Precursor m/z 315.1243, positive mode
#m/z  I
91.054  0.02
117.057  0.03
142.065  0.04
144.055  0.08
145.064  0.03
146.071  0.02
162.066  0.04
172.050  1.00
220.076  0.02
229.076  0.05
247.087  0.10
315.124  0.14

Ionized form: [M+H]+. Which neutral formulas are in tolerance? C19H14N4O (+0.8 ppm), C19H22S2 (+2.3 ppm), C16H15FN4O2 (-2.8 ppm); 26 CHNOPSFCl formulas within 5 ppm. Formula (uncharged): C19H14N4O. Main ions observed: 247.087 C16H11N2O+, 172.050 C9H6N3O+, 144.055 C8H6N3+. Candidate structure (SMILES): O=C(Nc1ccc2ccccc2c1)c1ccc(-n2cccn2)nc1. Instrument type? Orbitrap ID-X. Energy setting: 45% (normalized).
